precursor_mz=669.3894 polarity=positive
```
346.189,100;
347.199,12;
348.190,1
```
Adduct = [2M+Na]+
Formula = C20H25N3O
Instrument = Bruker timsTOF Pro 2
Collision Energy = 20 eV
Ccs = 260.9
